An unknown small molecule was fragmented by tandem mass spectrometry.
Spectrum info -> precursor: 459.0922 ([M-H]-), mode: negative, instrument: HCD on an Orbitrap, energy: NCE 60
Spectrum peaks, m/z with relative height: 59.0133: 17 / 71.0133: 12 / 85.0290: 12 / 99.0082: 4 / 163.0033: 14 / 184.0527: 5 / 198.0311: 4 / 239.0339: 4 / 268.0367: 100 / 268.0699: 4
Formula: C22H20O11
Name: Wogonoside
Smiles: COc1c(OC2OC(C(=O)O)C(O)C(O)C2O)cc(O)c2c(=O)cc(-c3ccccc3)oc12
